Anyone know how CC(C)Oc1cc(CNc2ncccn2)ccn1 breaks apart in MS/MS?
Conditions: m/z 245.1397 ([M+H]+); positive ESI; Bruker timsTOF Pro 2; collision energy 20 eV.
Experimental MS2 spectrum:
96.056 6
108.045 5
203.094 100
Ion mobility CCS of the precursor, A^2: 156.7
